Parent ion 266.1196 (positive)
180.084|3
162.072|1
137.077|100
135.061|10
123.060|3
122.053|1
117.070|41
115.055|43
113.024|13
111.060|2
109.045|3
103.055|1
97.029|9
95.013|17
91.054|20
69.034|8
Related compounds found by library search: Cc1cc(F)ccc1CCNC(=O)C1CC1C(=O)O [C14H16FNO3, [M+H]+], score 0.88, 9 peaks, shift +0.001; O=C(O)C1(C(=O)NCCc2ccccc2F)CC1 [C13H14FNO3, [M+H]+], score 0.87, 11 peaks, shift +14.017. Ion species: [M+H]+. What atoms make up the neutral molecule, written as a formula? C14H16FNO3. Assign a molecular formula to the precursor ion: C14H17FNO3+. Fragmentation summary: 137.077 C9H10F+; 117.070 C9H9+; 113.024 C5H5O3+; 95.013 C5H3O2+; 91.054 C7H7+. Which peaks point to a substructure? 109.045 = fluorobenzyl, 91.054 = benzyl/tropylium. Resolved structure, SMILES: Cc1cc(F)ccc1CCNC(=O)C1(C(=O)O)CC1. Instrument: Bruker timsTOF Pro 2. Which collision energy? 40 eV. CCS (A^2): 156.7.
